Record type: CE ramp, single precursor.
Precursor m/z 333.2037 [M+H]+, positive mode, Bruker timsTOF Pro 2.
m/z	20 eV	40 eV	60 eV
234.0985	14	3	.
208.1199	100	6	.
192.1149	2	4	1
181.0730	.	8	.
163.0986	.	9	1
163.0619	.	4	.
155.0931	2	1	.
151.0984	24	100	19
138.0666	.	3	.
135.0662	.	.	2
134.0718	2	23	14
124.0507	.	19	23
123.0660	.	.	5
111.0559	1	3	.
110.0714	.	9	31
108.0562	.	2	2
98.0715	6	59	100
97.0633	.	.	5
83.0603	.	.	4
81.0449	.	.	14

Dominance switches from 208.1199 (C9H14N5O+) to 98.0715 (C4H8N3+) across the collision energy range.
FORMULA	C16H24N6O2
SMILES	Cc1cc(NC(=O)CNC(=O)NC2CCCCC2)n(CCC#N)n1
